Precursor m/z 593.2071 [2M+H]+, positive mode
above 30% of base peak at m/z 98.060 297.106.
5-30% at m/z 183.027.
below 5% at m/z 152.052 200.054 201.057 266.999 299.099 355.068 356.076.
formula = C14H17FN2O2S
fragments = 183.027 C9H8FOS+; 98.060 C5H8NO+
rdbe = 7
smiles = CSCc1cc(C(=O)NC2CC(=O)N(C)C2)ccc1F
instrument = Bruker timsTOF Pro 2
collision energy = 40 eV
ccs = 222.0
